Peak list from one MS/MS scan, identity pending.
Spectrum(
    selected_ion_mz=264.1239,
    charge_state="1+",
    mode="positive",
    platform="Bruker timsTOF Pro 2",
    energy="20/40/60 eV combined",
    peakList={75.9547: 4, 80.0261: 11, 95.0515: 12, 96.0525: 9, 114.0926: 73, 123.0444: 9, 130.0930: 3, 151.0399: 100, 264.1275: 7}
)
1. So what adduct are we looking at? [M+H]+
2. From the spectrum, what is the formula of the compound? C14H17NO4
3. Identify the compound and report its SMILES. c1c(OC)ccc(O)c1C(=O)N1CCOCC12CC2
